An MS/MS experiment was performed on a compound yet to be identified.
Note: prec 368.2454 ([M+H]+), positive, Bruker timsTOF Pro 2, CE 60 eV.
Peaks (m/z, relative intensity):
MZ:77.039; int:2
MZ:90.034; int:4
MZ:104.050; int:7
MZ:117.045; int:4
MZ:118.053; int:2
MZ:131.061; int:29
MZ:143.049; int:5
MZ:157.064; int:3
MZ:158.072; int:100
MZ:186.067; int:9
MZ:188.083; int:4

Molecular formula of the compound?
C21H29N5O
Connectivity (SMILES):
CC1CCC(N2CCN(C(=O)c3cncc(-c4cnn(C)c4)c3)CC2)CC1
